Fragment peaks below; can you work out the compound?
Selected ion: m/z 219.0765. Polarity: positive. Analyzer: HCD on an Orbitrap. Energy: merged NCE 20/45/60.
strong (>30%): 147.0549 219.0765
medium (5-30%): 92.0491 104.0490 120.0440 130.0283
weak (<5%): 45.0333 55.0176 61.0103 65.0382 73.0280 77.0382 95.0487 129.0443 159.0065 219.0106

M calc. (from [M+H]+): 219.0765 - 1.0073 = 218.0692 Da
Tolerance 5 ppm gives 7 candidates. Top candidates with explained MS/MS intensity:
C11H10N2O3 +0.4 ppm, 97%
C9H12F2N2S +1.4 ppm, 14%
C7H14F3O2P +4.0 ppm, 4%
C6H11ClN6O +4.3 ppm, 13%
C8H11FN2O4 -4.9 ppm, 14%
Peak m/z 147.0549 is consistent with C8H7N2O+, a subformula of C11H10N2O3 but not of C9H12F2N2S.
Note: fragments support C11H10N2O3 best. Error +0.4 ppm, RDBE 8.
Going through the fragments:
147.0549 C8H7N2O+, loss of C3H4O2
130.0283 C8H4NO+, loss of C3H7NO2
129.0443 C8H5N2+, loss of C3H6O3
73.0280 C3H5O2+, loss of C8H6N2O
Suggested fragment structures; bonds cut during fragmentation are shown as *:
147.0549 *n1cnc2ccccc2c1=O
73.0280 *CCC(=O)O
Class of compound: Organoheterocyclic compounds > Diazanaphthalenes
Output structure O=C(O)CCn1cnc2ccccc2c1=O, formula C11H10N2O3.
